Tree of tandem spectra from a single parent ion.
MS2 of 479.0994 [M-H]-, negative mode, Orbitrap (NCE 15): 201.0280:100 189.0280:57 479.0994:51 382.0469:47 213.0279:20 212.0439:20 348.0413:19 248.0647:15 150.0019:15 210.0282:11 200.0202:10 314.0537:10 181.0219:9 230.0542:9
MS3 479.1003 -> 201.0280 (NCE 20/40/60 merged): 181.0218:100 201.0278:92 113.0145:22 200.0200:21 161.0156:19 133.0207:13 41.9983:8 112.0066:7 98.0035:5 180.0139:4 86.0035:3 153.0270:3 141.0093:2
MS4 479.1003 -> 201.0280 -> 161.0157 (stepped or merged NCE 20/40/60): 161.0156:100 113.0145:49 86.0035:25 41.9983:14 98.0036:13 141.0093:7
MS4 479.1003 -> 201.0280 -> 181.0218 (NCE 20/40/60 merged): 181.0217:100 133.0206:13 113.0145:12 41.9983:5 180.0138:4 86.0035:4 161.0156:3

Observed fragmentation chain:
C21H18F3N4O4S- -(C13H14N2O3S)-> C8H4F3N2O- -(F2H2)-> C8H2FN2O-
C21H18F3N4O4S- -(C13H14N2O3S)-> C8H4F3N2O- -(FH)-> C8H3F2N2O-
{"formula": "C21H19F3N4O4S", "smiles": "Cc1cc(CSc2ccccc2C(=O)NCCNc2ccc(C(F)(F)F)cc2[N+](=O)[O-])on1"}
